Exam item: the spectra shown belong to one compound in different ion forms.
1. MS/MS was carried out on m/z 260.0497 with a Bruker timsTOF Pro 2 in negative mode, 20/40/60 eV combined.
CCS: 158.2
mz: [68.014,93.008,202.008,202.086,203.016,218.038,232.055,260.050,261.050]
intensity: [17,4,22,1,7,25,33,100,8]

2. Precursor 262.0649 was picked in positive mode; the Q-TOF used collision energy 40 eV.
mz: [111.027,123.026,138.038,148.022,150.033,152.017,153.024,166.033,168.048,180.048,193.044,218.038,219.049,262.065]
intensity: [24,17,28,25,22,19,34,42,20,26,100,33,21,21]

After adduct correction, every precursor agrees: 261.0570 from 260.0497 as [M-H]-, 261.0576 from 262.0649 as [M+H]+.
Question: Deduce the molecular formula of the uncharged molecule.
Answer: C12H11N3O2S
Question: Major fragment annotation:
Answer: from the [M+H]+ precursor, 218.038 C10H8N3OS+, 193.044 C9H9N2OS+
Question: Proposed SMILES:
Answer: CCc1c(C)sc2nc(-c3ccon3)[nH]c(=O)c12
